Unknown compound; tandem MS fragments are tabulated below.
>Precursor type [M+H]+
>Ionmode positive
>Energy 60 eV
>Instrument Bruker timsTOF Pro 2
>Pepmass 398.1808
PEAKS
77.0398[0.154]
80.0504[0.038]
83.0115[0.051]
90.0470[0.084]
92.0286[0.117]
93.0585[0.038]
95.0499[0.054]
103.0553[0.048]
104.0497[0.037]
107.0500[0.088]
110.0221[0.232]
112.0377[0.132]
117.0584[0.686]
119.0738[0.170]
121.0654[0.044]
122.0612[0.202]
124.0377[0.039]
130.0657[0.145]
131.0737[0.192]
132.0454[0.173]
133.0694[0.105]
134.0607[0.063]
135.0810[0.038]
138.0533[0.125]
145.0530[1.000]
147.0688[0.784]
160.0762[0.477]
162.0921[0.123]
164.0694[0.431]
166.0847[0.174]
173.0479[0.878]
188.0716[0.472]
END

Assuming [M+H]+, subtracting the adduct gives 398.1808 - 1.0073 = 397.1735 Da for the neutral.
We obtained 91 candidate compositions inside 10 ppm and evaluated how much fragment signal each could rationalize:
C19H26F2N3O2P +1.1 ppm, 100%
C18H22F3N5O2 +2.4 ppm, 100%
C20H31NO3S2 -2.5 ppm, 100%
C20H28FNO4S +3.1 ppm, 100%
C18H25F2N5OS -3.2 ppm, 100%
The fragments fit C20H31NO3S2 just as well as C18H22F3N5O2, but the true formula is C18H22F3N5O2 (+2.4 ppm, RDBE 9).
Explained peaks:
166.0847 C7H11F3N+, loss of C11H12N4O2
138.0533 C5H7F3N+, loss of C13H16N4O2
133.0694 C6H9F2N+, loss of C12H14FN4O2
124.0377 C4H5F3N+, loss of C14H18N4O2
112.0377 C3H5F3N+, loss of C15H18N4O2
110.0221 C3H3F3N+, loss of C15H20N4O2
Taken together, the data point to COc1ccc(-n2nnc(C(=O)NCC3CCN(CC(F)(F)F)C3)c2C)cc1 (C18H22F3N5O2).
